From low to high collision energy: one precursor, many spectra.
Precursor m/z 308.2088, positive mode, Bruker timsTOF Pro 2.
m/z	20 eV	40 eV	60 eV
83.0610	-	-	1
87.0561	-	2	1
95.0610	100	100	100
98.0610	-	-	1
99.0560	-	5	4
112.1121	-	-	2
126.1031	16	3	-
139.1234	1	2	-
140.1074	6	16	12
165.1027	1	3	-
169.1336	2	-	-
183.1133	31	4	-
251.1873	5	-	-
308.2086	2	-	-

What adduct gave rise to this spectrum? [M+H]+. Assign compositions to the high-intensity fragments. 183.1133 C9H15N2O2+, 140.1074 C8H14NO+, 126.1031 C6H12N3+, 95.0610 C5H7N2+. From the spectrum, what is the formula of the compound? C15H25N5O2. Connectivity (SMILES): CN(Cc1cnn(C)c1)C(=O)NCCN1CCCCCC1=O.
